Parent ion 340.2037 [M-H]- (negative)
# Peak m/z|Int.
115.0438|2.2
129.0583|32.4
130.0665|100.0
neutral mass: 341.2103
formula: C20H27N3O2
fragments: 130.0665 C9H8N-, 129.0583 C9H7N-
groups: urea, benzene ring, indole, piperidine
smiles: C1CN(C(=O)NCCc2cccc3[nH]ccc23)CCC1C1CCCO1
name: N-[2-(1H-indol-4-yl)ethyl]-4-(oxolan-2-yl)piperidine-1-carboxamide
instrument: Bruker timsTOF Pro 2
collision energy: 60 eV
ccs: 178.3
